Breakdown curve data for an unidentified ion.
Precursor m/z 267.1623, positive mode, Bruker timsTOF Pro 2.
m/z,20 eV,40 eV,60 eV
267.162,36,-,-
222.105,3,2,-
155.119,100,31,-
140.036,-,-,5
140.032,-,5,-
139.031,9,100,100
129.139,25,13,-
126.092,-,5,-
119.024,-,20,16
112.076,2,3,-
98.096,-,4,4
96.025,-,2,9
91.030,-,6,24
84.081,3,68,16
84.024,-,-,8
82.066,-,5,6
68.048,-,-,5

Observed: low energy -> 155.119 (C8H15N2O+) base peak; high energy -> 139.031 (C6H4FN2O+) base peak.
- Adduct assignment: [M+H]+
- Assigned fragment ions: 155.119 C8H15N2O+, 139.031 C6H4FN2O+, 129.139 C7H17N2+, 119.024 C6H3N2O+, 91.030 C5H3N2+, 84.081 C5H10N+
- What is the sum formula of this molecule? C13H19FN4O
- Suggested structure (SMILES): CN(C)CC1CCN(C(=O)Nc2ccncc2F)C1
- Name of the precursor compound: 3-[(dimethylamino)methyl]-N-(3-fluoropyridin-4-yl)pyrrolidine-1-carboxamide
